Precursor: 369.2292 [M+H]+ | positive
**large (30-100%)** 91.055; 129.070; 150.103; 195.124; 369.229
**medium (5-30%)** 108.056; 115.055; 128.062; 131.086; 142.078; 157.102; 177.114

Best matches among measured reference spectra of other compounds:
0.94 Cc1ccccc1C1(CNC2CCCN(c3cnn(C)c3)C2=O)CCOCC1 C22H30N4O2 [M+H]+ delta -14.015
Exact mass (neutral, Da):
368.2212
Formulas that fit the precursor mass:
C21H28N4O2 (+1.9 ppm), C18H32ClF3N2 (+3.6 ppm), C16H28F4N4O (+5.4 ppm); 41 CHNOPSFCl formulas within 10 ppm
Molecular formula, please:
C21H28N4O2
Which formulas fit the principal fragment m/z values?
195.124 C9H15N4O+; 150.103 C8H12N3+; 91.055 C7H7+
Proposed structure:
Cn1cc(N2CCCC(NCC3(c4ccccc4)CCOCC3)C2=O)cn1
MS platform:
Bruker timsTOF Pro 2
CE:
stepped 20/40/60 eV
CCS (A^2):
195.8
